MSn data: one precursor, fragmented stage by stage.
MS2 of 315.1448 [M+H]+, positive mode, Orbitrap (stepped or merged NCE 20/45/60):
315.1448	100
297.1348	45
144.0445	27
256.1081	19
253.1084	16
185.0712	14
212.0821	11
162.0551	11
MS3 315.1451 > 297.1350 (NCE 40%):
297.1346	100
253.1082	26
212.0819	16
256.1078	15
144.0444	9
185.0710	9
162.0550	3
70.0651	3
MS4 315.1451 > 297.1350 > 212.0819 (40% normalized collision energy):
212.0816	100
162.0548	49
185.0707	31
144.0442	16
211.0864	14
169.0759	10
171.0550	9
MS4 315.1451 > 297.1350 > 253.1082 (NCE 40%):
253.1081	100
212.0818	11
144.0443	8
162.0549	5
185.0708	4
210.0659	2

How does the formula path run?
C16H19N4O3+ -(H2O)-> C16H17N4O2+ -(C4H7NO)-> C12H10N3O+
C16H19N4O3+ -(H2O)-> C16H17N4O2+ -(C2H4O)-> C14H13N4O+
1. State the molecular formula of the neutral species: C16H18N4O3
2. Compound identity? 2-((6-Methyl-2-morpholin-4-ylpyrimidin-4-yl)amino)benzoic acid
3. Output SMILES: c1(Nc2cc(C)nc(N3CCOCC3)n2)ccccc1C(=O)O
